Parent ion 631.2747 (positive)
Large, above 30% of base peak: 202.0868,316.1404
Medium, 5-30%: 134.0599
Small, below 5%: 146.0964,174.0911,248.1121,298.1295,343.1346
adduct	[2M+H]+
formula	C15H17N5O3
fragments	316.1404 C15H18N5O3+; 298.1295 C15H16N5O2+; 202.0868 C12H12NO2+; 134.0599 C8H8NO+
smiles	CN(C(=O)C1CC1)c1ccccc1C(=O)NCc1n[nH]c(=O)[nH]1
instrument	Bruker timsTOF Pro 2
collision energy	20/40/60 eV combined
ccs	238.1
